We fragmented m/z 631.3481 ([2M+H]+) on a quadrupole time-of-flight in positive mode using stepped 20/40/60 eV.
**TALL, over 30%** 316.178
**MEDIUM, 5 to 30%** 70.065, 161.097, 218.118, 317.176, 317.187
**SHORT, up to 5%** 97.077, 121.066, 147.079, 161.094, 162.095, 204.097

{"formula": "C16H21N5O2", "groups": "amide; methoxy; benzene ring; pyrrolidine", "smiles": "CCc1nnnn1CC(=O)N1CCCC1c1ccc(OC)cc1"}
